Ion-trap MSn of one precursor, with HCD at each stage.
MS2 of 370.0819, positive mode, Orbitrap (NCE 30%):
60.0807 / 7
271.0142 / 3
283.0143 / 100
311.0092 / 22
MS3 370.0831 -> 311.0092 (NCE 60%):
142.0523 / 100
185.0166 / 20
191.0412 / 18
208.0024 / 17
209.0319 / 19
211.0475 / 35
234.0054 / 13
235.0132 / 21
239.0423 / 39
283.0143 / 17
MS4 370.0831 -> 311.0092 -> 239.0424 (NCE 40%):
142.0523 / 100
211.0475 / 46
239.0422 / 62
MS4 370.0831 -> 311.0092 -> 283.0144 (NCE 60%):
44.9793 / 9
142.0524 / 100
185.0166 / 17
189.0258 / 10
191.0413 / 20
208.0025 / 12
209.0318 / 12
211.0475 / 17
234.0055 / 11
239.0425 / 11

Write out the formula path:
C16H15F3N3O2S+ -(C3H9N)-> C13H6F3N2O2S+ -(C2OS)-> C11H6F3N2O+
C16H15F3N3O2S+ -(C3H9N)-> C13H6F3N2O2S+ -(CO)-> C12H6F3N2OS+
Q: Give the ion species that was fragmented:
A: [M+H]+
Q: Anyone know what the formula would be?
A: C16H14F3N3O2S
Q: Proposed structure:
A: CCCNC(=O)CSc1nc(-c2ccco2)cc(C(F)(F)F)c1C#N
